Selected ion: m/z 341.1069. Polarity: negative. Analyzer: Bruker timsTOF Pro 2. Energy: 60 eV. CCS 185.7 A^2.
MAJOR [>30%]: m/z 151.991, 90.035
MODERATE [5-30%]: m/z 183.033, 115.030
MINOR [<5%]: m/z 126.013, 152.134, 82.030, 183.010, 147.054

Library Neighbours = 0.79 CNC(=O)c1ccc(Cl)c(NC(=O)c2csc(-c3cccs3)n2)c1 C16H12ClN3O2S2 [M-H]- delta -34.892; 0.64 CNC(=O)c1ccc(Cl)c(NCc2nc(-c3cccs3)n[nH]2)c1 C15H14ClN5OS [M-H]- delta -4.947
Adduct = [M-H]-
Neutral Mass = 342.1135
Candidate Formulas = C19H19ClN2O2 (+2.0 ppm), C15H12F2N8 (-3.3 ppm), C10H23N4O5PS (+4.4 ppm), C13H24Cl2N2O4 (+8.4 ppm); 78 CHNOPSFCl formulas within 10 ppm
Formula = C19H19ClN2O2
Groups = amide; benzene ring; aryl chloride
Name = N-[2-chloro-5-(methylcarbamoyl)phenyl]-1,2,3,4-tetrahydronaphthalene-1-carboxamide
Smiles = CNC(=O)c1ccc(Cl)c(NC(=O)C2CCCc3ccccc32)c1
